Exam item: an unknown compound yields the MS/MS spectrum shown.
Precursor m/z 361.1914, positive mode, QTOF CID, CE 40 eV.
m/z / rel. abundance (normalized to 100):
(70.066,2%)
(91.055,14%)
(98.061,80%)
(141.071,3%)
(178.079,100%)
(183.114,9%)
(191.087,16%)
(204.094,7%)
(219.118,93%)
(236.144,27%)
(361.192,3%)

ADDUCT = [M+H]+
FORMULA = C23H24N2O2
GROUPS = amide; lactam; benzene ring
SMILES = O=C1CCCC(C(=O)NCC2CC3c4ccccc4C2c2ccccc23)N1
